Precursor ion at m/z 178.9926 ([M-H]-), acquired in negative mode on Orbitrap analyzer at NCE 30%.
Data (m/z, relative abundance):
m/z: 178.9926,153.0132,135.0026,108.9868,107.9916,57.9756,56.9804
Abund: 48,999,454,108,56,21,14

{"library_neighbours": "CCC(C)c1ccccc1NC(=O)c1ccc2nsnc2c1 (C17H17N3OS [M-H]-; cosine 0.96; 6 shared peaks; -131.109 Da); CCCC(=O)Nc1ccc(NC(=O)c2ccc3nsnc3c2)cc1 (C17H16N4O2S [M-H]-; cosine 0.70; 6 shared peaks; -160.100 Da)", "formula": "C7H4N2O2S", "smiles": "O=C(O)c1ccc2nsnc2c1"}
